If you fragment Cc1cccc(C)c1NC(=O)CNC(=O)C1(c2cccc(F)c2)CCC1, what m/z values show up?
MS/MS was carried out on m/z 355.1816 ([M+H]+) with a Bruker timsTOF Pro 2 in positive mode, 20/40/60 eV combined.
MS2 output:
peak 109.045 32.8 <C7H6F+> / peak 121.045 9.8 <C8H6F+> / peak 122.097 15.0 <C8H12N+> / peak 129.070 4.2 <C10H9+> / peak 134.053 4.6 <C9H7F+> / peak 147.061 3.5 <C10H8F+> / peak 149.077 100.0 <C10H10F+> / peak 177.071 6.3 <C11H10FO+> / peak 206.098 14.4 <C12H13FNO+> / peak 234.093 30.6 <C13H13FNO2+>
Ion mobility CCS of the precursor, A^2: 184.5
